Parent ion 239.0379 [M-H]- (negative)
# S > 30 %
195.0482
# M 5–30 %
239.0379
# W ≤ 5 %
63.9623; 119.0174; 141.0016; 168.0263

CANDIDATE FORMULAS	C9H14F2OS2 (-1.0 ppm), C11H12O4S (-1.9 ppm), C8H10F2O6 (+2.6 ppm); 8 CHNOPSFCl formulas within 5 ppm
FORMULA	C11H12O4S
PRECURSOR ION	C11H11O4S-
FRAGMENTS	195.0482 C10H11O2S-, 141.0016 C6H5O2S-, 63.9623 O2S-
NEUTRAL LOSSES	CO2 (carbon dioxide) to 195.0482
SMILES	O=C(O)c1ccc(S(=O)(=O)C2CCC2)cc1
INSTRUMENT	Orbitrap ID-X
COLLISION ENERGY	NCE 20
